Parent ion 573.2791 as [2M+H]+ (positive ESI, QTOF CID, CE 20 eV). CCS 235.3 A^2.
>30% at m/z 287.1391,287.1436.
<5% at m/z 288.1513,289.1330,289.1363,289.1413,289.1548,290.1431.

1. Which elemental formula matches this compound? C13H22N2O3S
2. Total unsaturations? 4
